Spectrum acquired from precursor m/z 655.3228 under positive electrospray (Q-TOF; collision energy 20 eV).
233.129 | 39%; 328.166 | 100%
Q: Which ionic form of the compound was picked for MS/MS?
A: [2M+H]+
Q: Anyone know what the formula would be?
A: C18H21N3O3
Q: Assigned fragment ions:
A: 328.166 C18H22N3O3+; 233.129 C13H17N2O2+
Q: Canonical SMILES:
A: COC1CC(COc2cccnc2)N(C(=O)c2cncc(C)c2)C1
Q: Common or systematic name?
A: 3-[(2S,4R)-4-methoxy-2-[(pyridin-3-yloxy)methyl]pyrrolidine-1-carbonyl]-5-methylpyridine
